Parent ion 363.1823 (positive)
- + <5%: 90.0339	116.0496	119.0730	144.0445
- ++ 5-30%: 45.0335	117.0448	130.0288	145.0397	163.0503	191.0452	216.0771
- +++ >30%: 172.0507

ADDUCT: [M+H]+
CANDIDATE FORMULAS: C16H25F3N4S (-0.5 ppm), C21H22N4O2 (+2.1 ppm), C19H27N2O3P (-2.5 ppm), C11H23FN10OS (-3.0 ppm), C18H26ClF3N2 (+3.8 ppm); 34 CHNOPSFCl formulas within 5 ppm
FORMULA: C21H22N4O2
SMILES: CCc1ccc(C2CNCCN2C(=O)c2n[nH]c(=O)c3ccccc23)cc1
INSTRUMENT: Orbitrap ID-X
COLLISION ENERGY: NCE 60%
